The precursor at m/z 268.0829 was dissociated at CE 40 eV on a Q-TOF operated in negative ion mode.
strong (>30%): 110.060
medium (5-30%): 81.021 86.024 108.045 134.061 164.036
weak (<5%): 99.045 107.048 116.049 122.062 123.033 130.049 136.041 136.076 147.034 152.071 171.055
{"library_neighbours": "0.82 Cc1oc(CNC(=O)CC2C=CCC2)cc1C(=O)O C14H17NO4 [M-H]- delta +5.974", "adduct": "[M-H]-", "formula": "C12H15NO6", "fragments": "164.036 C8H6NO3-; 134.061 C8H8NO-; 110.060 C6H8NO-; 108.045 C6H6NO-; 86.024 C3H4NO2-", "smiles": "Cc1oc(CNC(=O)C2COCCO2)cc1C(=O)O"}
